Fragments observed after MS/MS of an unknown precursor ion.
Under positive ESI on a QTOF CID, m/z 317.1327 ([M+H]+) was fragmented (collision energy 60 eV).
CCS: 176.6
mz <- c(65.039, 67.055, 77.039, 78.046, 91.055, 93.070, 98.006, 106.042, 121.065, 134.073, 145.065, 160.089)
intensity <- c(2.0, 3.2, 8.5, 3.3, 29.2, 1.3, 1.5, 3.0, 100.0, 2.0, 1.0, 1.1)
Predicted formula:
C17H20N2O2S
Predicted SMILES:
COc1cccc(C2(C(=O)NCc3nccs3)CCCC2)c1
